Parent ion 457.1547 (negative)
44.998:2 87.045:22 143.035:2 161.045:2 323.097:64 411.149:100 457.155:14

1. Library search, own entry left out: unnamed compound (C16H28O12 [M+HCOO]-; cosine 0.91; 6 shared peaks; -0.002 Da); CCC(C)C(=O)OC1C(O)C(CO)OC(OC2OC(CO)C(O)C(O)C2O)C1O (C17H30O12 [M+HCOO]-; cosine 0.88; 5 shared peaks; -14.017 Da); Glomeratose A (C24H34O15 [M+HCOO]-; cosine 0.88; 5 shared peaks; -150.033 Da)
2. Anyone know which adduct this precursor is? [M+HCOO]-
3. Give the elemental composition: C16H28O12
4. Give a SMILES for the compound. CC(C)C(=O)OC1C(O)C(CO)OC(OC2OC(CO)C(O)C(O)C2O)C1O
5. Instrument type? Orbitrap ID-X
6. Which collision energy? NCE 15%
